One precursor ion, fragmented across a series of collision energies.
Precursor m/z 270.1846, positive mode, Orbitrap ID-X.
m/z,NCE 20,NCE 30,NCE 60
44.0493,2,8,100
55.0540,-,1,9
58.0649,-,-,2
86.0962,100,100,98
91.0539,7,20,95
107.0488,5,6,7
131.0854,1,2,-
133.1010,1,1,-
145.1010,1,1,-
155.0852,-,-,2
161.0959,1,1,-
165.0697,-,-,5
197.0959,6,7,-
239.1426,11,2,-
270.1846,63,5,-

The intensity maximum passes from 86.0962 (C5H12N+) at low energy to 44.0493 (C2H6N+) at high energy.
ADDUCT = [M+H]+
FORMULA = C18H23NO
CLASS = Diphenylmethanes
NAME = Bifemelane
SMILES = CNCCCCOc1ccccc1Cc1ccccc1
